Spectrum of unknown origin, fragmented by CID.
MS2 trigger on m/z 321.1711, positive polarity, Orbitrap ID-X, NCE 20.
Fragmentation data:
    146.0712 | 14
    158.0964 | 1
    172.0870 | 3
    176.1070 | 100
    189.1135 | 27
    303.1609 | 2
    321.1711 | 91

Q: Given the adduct [M+H]+, what is the neutral mass? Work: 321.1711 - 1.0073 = 320.1638 Da.
There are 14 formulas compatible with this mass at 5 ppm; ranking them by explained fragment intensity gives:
C19H20N4O +0.4 ppm, 100%
C16H21FN4O2 -3.2 ppm, 100%
C9H18F2N10O +1.6 ppm, 91%
Equal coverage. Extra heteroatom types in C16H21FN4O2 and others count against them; C19H20N4O stands (+0.4 ppm, RDBE 12).
Top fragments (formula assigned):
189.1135 C10H13N4+, loss of C9H8O
176.1070 C11H14NO+, loss of C8H7N3
172.0870 C10H10N3+, loss of C9H11NO
146.0712 C8H8N3+, loss of C11H13NO
Proposed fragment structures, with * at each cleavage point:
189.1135 *NCCn1ccc(-c2ccccn2)n1
176.1070 *CCNC(=O)Cc1cccc(C)c1
172.0870 *CCn1ccc(-c2ccccn2)n1
146.0712 *n1ccc(-c2ccccn2)n1
All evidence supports C19H20N4O with the connectivity Cc1cccc(CC(=O)NCCn2ccc(-c3ccccn3)n2)c1.
